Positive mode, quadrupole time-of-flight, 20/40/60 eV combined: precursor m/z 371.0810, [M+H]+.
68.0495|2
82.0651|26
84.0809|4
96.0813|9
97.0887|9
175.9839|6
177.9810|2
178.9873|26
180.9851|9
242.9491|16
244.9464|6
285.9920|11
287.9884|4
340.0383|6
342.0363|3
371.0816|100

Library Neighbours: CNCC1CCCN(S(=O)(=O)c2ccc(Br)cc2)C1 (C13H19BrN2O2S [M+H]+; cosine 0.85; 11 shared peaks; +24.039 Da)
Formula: C14H18ClF3N2O2S
Fragments: 340.0383 C13H14ClF3NO2S+, 285.9920 C9H8ClF3NO2S+, 242.9491 C7H3ClF3O2S+, 178.9873 C7H3ClF3+, 97.0887 C6H11N+, 96.0813 C6H10N+, 84.0809 C5H10N+, 82.0651 C5H8N+
Diagnostic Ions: 84.0809 = tetrahydropyridinium (piperidine type)
Smiles: CNCC1CCCN(S(=O)(=O)c2ccc(Cl)cc2C(F)(F)F)C1
Name: ({1-[4-chloro-2-(trifluoromethyl)benzenesulfonyl]piperidin-3-yl}methyl)(methyl)amine
